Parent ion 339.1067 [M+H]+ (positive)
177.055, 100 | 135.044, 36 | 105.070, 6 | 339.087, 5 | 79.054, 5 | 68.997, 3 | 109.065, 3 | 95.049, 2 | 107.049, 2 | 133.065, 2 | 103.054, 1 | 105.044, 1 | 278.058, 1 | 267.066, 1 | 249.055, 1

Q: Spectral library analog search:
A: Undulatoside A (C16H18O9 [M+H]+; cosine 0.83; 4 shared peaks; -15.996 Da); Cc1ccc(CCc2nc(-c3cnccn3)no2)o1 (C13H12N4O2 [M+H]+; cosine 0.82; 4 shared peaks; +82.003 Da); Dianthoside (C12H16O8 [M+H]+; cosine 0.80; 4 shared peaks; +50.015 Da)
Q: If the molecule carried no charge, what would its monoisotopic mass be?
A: 338.1002
Q: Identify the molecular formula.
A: C16H18O8
Q: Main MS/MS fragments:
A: 177.055 C10H9O3+, 135.044 C8H7O2+
Q: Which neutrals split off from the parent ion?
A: C6H10O5 (an anhydrohexose) to 177.055
Q: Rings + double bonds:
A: 8
Q: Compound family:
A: Coumarins and derivatives / Coumarin glycosides
Q: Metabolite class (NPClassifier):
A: Shikimates and Phenylpropanoids > Coumarins
Q: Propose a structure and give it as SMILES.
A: Cc1cccc2oc(=O)cc(OC3OC(CO)C(O)C(O)C3O)c12
Q: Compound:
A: Gerberinside
Q: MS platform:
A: Orbitrap ID-X
Q: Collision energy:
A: merged NCE 20/45/60
